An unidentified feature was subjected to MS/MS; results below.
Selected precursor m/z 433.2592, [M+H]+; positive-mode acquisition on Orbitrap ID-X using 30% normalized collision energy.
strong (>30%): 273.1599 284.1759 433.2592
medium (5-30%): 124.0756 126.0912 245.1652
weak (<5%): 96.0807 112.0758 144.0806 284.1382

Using [M+H]+, the arithmetic 433.2592 - 1.0073 gives 432.2519 Da for M.
5 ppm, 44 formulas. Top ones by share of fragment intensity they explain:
C26H32N4O2 -1.4 ppm, 100%
C17H34FN8O2P -1.7 ppm, 100%
C18H34ClFN8O -2.1 ppm, 95%
C23H33FN4O3 -4.0 ppm, 100%
Tied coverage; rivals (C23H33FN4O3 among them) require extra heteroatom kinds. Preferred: C26H32N4O2, -1.4 ppm, RDBE 13.
Assigned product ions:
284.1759 C17H22N3O+, loss of C9H11NO
273.1599 C16H21N2O2+, loss of C10H12N2
245.1652 C15H21N2O+, loss of C11H12N2O
144.0806 C10H10N+, loss of C16H23N3O2
126.0912 C7H12NO+, loss of C19H21N3O
124.0756 C7H10NO+, loss of C19H23N3O
Interpreted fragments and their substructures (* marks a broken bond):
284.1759 *CN1CCC(C(=O)NCCc2c[nH]c3ccccc23)CC1
273.1599 *C(=O)C1CCN(CC(=O)Nc2cc(C)cc(C)c2)CC1
245.1652 *C1CCN(CC(=O)Nc2cc(C)cc(C)c2)CC1
144.0806 *CCc1c[nH]c2ccccc12
So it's Cc1cc(C)cc(NC(=O)CN2CCC(C(=O)NCCc3c[nH]c4ccccc34)CC2)c1, which fits C26H32N4O2.
